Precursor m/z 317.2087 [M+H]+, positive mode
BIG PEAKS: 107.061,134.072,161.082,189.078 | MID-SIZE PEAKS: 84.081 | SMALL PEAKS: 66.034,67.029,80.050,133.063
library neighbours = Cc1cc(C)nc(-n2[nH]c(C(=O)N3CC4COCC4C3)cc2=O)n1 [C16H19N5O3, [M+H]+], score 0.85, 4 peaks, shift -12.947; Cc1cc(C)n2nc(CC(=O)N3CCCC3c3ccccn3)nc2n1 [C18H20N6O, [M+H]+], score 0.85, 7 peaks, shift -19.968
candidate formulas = C16H24N6O (+0.8 ppm), C14H29N4O2P (-4.4 ppm), C11H24F4N6 (+5.0 ppm); 17 CHNOPSFCl formulas within 10 ppm
formula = C16H24N6O
fragments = 189.078 C9H9N4O+; 161.082 C8H9N4+; 107.061 C6H7N2+; 84.081 C5H10N+
rdbe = 8
smiles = Cc1cc(C)n2nc(CC(=O)N3CCC(N(C)C)CC3)nc2n1
instrument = Bruker timsTOF Pro 2
collision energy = 60 eV
ccs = 172.6
